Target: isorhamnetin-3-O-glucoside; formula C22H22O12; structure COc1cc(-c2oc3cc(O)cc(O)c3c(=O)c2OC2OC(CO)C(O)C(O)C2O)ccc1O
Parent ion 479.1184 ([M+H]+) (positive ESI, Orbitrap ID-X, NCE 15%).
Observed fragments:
85.0280:8 97.0280:2 127.0382:3 145.0492:6 317.0658:100
